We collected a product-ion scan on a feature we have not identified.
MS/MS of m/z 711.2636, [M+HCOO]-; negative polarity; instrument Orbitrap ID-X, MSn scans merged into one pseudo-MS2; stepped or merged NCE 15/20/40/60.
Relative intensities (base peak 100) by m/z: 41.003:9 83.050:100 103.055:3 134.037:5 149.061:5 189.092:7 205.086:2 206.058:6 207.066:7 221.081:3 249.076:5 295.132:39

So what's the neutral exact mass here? 666.2676
Formula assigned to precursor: C37H43O14-
Neutral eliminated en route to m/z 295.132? C18H24O11
Chemical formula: C36H42O12
Q: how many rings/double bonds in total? 16
What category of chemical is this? Diarylheptanoids / Linear diarylheptanoids
Deduced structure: C(=CC(=O)OCC1OC(OC(CCc2ccc(O)cc2)CC(=O)CCc2ccc(O)cc2)C(O)C(O)C1O)c1ccc(OC)c(OC)c1
